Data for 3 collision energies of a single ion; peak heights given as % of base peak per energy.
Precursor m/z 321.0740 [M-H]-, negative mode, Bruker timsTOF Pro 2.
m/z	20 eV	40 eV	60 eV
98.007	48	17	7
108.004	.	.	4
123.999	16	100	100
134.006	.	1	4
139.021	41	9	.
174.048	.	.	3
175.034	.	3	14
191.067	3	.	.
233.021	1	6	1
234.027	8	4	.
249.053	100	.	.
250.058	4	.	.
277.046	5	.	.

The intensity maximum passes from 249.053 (C12H13N2S2-) at low energy to 123.999 (C6H4OS-) at high energy.
formula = C15H18N2O2S2
smiles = CSc1ccc(OC(C)C(=O)NCc2cnc(C)s2)cc1
